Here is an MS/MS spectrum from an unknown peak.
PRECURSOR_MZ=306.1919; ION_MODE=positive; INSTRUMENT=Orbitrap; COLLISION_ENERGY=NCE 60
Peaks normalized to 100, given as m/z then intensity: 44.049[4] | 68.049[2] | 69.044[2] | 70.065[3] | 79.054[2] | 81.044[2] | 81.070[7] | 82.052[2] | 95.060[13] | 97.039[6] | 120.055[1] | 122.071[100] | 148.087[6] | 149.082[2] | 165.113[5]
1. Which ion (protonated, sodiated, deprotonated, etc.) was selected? [M+H]+
2. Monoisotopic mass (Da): 305.1852
3. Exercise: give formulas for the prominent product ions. 165.113 C8H13N4+; 148.087 C8H10N3+; 122.071 C6H8N3+; 97.039 C4H5N2O+; 95.060 C5H7N2+; 81.070 C6H9+; 70.065 C4H8N+; 44.049 C2H6N+
4. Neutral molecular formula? C15H23N5O2
5. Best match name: 4-(pyrazin-2-yl)-N-[(1r,4r)-4-hydroxycyclohexyl]piperazine-1-carboxamide
6. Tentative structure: O=C(NC1CCC(O)CC1)N1CCN(c2cnccn2)CC1
